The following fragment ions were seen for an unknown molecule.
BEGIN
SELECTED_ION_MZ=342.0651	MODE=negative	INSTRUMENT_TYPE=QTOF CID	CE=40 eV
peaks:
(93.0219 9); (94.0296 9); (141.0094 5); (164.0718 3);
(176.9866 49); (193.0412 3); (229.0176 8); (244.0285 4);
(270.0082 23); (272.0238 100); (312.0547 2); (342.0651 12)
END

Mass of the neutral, [M-H]- basis: 342.0651 + 1.0073 = 343.0724 Da
Accurate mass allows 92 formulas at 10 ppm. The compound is C17H14ClN3O3 (0.0 ppm, 12 rings plus double bonds).
Reading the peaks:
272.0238 C13H7ClN3O2-, loss of C4H6O
270.0082 C13H5ClN3O2-, loss of C4H8O
244.0285 C12H7ClN3O-, loss of C5H6O2
229.0176 C12H6ClN2O-, loss of C5H7NO2
176.9866 C8H2ClN2O-, loss of C9H11NO2
164.0718 C9H10NO2-, loss of C8H3ClN2O
141.0094 C8HN2O-, loss of C9H12ClNO2
94.0296 C5H4NO-, loss of C12H9ClN2O2
Interpreted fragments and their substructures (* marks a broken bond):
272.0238 *Oc1cc(C(=O)Nc2ccc(C#N)c(Cl)c2)ccn1
270.0082 *Oc1cc(C(=O)Nc2ccc(C#N)c(Cl)c2)ccn1
229.0176 *c1cc(C(=O)Nc2ccc(*)c(Cl)c2)ccn1
176.9866 *C(=O)Nc1ccc(C#N)c(Cl)c1
Verdict: N#Cc1ccc(NC(=O)c2ccnc(OC3CCOC3)c2)cc1Cl (formula C17H14ClN3O3).
